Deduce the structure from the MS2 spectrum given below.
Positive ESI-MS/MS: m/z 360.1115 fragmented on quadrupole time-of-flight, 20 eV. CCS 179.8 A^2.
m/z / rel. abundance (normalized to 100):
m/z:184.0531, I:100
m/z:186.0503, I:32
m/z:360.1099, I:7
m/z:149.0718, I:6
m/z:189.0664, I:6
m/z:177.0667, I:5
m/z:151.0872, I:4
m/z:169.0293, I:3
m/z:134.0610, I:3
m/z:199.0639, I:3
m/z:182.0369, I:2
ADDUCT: [M+H]+
FORMULA: C18H18ClN3O3
SMILES: COc1cc(Cl)c(C)cc1NCc1nc(-c2ccccc2OC)no1
